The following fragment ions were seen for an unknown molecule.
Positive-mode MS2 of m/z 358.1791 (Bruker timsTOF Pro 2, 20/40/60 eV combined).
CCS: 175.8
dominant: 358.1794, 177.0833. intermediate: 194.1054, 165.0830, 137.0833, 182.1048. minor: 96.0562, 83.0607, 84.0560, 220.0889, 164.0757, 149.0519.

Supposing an [M+H]+ ion, M works out to 358.1791 - 1.0073 = 357.1718 Da.
Mass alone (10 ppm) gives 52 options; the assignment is C17H20FN7O, error +1.4 ppm, RDBE 11.
Which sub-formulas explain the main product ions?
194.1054 C8H12N5O+, loss of C9H9FN2
182.1048 C7H12N5O+, loss of C10H9FN2
177.0833 C10H10FN2+, loss of C7H11N5O
165.0830 C9H10FN2+, loss of C8H11N5O
96.0562 C4H6N3+, loss of C13H15FN4O
84.0560 C3H6N3+, loss of C14H15FN4O
83.0607 C4H7N2+, loss of C13H14FN5O
Product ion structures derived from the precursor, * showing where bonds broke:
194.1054 *CNC(=O)C1Cn2c(C)nnc2CN1
182.1048 *NC(=O)C1Cn2c(C)nnc2CN1
177.0833 *CCc1nc2ccc(F)cc2n1C
165.0830 *Cc1nc2ccc(F)cc2n1C
All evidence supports C17H20FN7O with the connectivity Cc1nnc2n1CC(C(=O)NCCc1nc3ccc(F)cc3n1C)NC2.
Positional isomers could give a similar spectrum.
